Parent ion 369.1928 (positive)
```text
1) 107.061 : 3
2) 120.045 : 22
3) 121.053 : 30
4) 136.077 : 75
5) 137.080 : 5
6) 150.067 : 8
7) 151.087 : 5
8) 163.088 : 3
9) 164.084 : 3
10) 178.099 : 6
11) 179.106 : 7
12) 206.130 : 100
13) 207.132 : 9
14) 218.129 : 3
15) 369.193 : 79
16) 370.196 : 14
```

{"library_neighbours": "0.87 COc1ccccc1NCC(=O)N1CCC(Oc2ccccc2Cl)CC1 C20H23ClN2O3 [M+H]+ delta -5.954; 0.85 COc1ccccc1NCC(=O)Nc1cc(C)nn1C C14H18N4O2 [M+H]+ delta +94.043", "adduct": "[M+H]+", "formula": "C20H24N4O3", "precursor_ion": "C20H25N4O3+", "fragments": "206.130 C11H16N3O+; 178.099 C9H12N3O+; 164.084 C8H10N3O+; 151.087 C8H11N2O+; 150.067 C7H8N3O+; 136.077 C8H10NO+; 120.045 C7H6NO+; 107.061 C6H7N2+", "smiles": "CCn1cnc2c(c1=O)CCN(C1CCN(c3ccccc3OC)C1=O)C2", "instrument": "Bruker timsTOF Pro 2", "collision_energy": "20/40/60 eV combined", "ccs": "192.2"}
